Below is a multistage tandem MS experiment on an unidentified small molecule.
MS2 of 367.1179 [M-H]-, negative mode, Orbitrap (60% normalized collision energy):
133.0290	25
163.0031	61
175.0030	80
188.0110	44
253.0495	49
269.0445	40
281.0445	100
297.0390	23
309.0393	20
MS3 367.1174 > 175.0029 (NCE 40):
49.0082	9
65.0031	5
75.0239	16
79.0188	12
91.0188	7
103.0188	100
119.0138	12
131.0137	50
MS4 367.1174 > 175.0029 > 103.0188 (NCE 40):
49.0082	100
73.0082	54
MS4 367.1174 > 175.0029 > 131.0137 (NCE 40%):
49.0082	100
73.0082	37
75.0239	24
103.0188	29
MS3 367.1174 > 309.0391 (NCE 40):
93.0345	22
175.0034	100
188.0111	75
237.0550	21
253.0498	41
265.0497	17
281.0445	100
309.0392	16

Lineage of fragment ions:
C21H19O6- -(C12H16O2)-> C9H3O4- -(CO2)-> C8H3O2-
C21H19O6- -(C4H10)-> C17H9O6-
Provide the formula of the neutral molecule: C21H20O6
Superclass/class: Flavonoids / Flavones
How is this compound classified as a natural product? Shikimates and Phenylpropanoids / Flavonoids / Flavonols
Give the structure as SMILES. CC(C)=CCc1c(O)cc(O)c2c(=O)c(O)c(-c3ccc(OC)cc3)oc12
Best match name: Icaritin
